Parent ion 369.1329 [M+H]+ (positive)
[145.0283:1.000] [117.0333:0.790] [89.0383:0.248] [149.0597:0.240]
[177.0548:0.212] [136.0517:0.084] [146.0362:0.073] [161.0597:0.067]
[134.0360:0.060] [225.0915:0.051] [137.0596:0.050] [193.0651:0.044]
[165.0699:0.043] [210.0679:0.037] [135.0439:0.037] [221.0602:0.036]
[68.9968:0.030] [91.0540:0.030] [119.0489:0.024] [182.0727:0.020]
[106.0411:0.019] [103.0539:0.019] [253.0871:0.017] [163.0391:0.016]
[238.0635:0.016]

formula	C21H20O6
fragments	145.0283 C9H5O2+, 117.0333 C8H5O+, 89.0383 C7H5+
diagnostic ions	177.0548 = feruloyl acylium
class	Phenylpropanoids and polyketides > Diarylheptanoids > Linear diarylheptanoids
np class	Shikimates and Phenylpropanoids > Diarylheptanoids
name	(1E,4Z,6E)-5-hydroxy-1,7-bis(4-hydroxy-3-methoxyphenyl)hepta-1,4,6-trien-3-one
smiles	COc1cc(C=CC(=O)C=C(O)C=Cc2ccc(O)c(OC)c2)ccc1O
reported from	Curcuma longa, Curcuma zedoaria, Curcuma xanthorrhiza, among others
instrument	Orbitrap ID-X
collision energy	NCE 60%
